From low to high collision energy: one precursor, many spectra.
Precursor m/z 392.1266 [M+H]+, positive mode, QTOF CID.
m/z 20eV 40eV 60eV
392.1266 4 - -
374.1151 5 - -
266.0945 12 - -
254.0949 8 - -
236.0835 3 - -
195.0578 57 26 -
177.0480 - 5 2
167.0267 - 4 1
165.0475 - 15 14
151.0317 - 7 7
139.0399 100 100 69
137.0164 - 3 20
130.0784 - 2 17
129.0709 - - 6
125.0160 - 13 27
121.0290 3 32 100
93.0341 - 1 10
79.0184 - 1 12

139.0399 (C7H7O3+) rules the low-energy spectrum, and 121.0290 (C7H5O2+) rules the high-energy one.
formula	C20H22ClNO5
smiles	C1COCCC1(C(=O)N(C)Cc1cc(C(=O)O)c(C)o1)c1ccc(Cl)cc1
